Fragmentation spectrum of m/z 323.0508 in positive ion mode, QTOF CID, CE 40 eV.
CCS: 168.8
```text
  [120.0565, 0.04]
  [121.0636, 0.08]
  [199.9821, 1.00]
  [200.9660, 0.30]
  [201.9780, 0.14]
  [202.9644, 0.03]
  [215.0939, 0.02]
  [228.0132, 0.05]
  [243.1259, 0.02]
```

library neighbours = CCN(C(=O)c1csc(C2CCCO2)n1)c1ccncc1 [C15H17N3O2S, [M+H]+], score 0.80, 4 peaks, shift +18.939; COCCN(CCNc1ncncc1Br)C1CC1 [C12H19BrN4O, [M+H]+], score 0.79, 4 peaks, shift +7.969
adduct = [M+H]+
formula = C13H15BrN4O
rdbe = 8
groups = amide; pyridine; pyrazole; aryl bromide
smiles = CCN(C(=O)c1nn(C)c(C)c1Br)c1cccnc1
